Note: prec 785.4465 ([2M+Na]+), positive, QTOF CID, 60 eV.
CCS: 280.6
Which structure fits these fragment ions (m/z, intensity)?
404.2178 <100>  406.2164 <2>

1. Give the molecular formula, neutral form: C20H27N7O
2. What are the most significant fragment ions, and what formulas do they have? 404.2178 C20H27N7NaO+
